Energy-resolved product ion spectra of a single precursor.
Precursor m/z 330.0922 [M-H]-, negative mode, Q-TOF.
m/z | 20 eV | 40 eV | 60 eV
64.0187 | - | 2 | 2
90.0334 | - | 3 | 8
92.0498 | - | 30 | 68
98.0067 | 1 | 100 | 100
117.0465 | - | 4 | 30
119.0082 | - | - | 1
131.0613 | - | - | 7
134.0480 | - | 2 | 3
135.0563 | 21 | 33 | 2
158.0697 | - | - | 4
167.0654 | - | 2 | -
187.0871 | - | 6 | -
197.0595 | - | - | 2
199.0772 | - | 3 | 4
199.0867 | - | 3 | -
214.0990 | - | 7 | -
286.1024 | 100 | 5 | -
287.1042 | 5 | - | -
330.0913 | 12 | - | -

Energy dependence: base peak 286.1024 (C15H16N3OS-) at low CE -> 98.0067 (C4H4NS-) at high CE.
Assign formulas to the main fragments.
286.1024 C15H16N3OS-; 135.0563 C7H7N2O-; 117.0465 C7H5N2-; 98.0067 C4H4NS-; 92.0498 C6H6N-
Candidate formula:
C16H17N3O3S
Connectivity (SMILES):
Cc1cnc(C(NC(=O)c2ccc(C(=O)O)c(C)n2)C2CC2)s1
